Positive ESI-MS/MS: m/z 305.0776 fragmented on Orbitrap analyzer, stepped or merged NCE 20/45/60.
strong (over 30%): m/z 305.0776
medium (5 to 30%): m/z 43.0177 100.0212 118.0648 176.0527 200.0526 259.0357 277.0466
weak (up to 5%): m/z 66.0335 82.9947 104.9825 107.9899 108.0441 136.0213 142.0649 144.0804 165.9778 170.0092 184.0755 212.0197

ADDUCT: [M+H]+
FRAGMENTS: 277.0466 C13H13N2OS2+, 259.0357 C13H11N2S2+, 212.0197 C9H10NOS2+, 43.0177 C2H3O+
FORMULA: C15H16N2OS2
RDBE: 9
GROUPS: ketone, thioether, benzene ring, pyrimidine
SMILES: CCSc1nc(=S)n(-c2ccccc2)c(C)c1C(C)=O
